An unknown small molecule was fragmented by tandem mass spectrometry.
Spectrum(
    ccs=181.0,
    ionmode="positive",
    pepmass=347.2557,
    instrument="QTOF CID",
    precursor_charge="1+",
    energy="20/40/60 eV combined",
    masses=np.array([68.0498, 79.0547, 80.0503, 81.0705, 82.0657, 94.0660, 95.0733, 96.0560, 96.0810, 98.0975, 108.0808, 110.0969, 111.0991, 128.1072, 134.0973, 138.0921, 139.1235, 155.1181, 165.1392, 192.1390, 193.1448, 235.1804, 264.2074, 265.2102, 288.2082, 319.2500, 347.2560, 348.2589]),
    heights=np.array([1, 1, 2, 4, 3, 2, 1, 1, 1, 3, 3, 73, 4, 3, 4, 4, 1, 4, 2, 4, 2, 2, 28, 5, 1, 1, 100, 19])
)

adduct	[M+H]+
neutral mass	346.2481
precursor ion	C18H31N6O+
fragments	264.2074 C15H26N3O+; 110.0969 C7H12N+; 81.0705 C6H9+
formula	C18H30N6O
rdbe	7
groups	amide, tertiary amine, piperidine, pyrrolidine
smiles	CC1CCC(NC(=O)C23CCCN(CC2)C3)CN1Cc1cnnn1C
